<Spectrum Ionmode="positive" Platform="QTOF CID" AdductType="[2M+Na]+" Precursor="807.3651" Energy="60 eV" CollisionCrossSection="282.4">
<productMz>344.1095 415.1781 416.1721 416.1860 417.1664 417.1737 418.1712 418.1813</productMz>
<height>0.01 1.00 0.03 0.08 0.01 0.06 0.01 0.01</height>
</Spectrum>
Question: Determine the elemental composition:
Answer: C19H28N4O3S
